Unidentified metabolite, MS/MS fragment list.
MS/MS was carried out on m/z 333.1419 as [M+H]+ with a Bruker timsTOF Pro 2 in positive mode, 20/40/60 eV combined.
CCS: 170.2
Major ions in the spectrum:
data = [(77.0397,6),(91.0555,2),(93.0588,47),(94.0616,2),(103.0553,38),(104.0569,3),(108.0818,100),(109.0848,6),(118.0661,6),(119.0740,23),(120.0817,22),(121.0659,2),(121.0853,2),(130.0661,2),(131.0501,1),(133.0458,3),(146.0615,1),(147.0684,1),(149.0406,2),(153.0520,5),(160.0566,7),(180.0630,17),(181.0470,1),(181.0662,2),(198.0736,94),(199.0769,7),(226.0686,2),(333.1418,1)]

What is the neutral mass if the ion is [M+H]+? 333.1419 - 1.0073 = 332.1346 Da.
Candidates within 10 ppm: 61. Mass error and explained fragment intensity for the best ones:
C13H16N8O3 +0.3 ppm, 100%
C18H18F2N2O2 +3.0 ppm, 97%
C8H16F4N8O2 +4.2 ppm, 99%
Explained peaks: C18H18F2N2O2 ties C13H16N8O3. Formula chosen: C18H18F2N2O2 (+3.0 ppm, RDBE 10).
Assigned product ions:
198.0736 C10H10F2NO+, loss of C8H9NO
180.0630 C10H8F2N+, loss of C8H11NO2
Best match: CN(C(=O)C(Cc1ccccc1)NC(=O)C(F)F)c1ccccc1 [C18H18F2N2O2]
Closely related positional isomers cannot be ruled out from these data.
